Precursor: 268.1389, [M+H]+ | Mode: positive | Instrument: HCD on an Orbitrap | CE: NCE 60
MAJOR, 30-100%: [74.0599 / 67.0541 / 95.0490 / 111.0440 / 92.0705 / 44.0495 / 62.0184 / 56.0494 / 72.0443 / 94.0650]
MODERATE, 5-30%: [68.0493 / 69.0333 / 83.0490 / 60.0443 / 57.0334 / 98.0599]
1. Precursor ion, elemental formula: C10H22NO7+
2. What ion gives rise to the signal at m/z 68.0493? C4H6N+
3. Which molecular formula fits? C10H21NO7
4. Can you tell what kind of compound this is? Organooxygen compounds / Alcohols and polyols
5. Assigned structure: C1(O)C(O)C(O)C(NC(CO)CO)CC1(O)CO
6. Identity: voglibose
